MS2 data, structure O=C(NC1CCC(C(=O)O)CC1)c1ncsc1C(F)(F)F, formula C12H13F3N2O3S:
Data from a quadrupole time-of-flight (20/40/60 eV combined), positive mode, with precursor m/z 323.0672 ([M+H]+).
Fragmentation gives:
above 30% of base peak | 305.057 [C12H12F3N2O2S+] / 179.973 [C5HF3NOS+]
5-30% | 323.067 [C12H14F3N2O3S+] / 307.055 / 196.999 [C5H4F3N2OS+] / 181.969 / 176.993 [C5H3F2N2OS+] / 151.978 [C4HF3NS+] / 136.981 [C5HN2OS+] / 124.967 / 81.070 [C6H9+] / 79.054 [C6H7+]
below 5% | 285.050 [C12H11F2N2O2S+] / 277.062 [C11H12F3N2OS+]
Ion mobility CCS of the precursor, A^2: 163.7
